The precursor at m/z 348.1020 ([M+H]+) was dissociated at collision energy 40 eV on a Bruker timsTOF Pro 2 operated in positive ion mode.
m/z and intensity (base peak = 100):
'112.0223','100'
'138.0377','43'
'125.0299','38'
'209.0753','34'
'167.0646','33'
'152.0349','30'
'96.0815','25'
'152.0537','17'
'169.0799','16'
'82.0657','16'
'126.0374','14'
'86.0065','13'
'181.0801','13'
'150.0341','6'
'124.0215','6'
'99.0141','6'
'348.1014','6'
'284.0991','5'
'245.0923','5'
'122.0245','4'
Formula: C16H17N3O4S
Smiles: O=C(COc1ccc([N+](=O)[O-])cc1)N1CCC(c2nccs2)CC1
